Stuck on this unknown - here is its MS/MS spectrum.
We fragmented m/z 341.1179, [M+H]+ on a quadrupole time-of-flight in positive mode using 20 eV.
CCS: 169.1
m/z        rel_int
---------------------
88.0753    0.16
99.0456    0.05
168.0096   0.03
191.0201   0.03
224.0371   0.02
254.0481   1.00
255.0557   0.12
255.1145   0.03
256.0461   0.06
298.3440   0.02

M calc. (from [M+H]+): 341.1179 - 1.0073 = 340.1106 Da
Taking C15H20N2O5S from the 81 candidates at 10 ppm (+3.9 ppm error, RDBE 7).
With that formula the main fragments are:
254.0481 C11H12NO4S+, loss of morpholine (C4H9NO)
99.0456 C5H7O2+, loss of C10H14N2O3S
88.0753 C4H10NO+, loss of C11H11NO4S
Conclusion: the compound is O=C(Nc1ccccc1S(=O)(=O)N1CCOCC1)C1CCOC1, formula C15H20N2O5S.
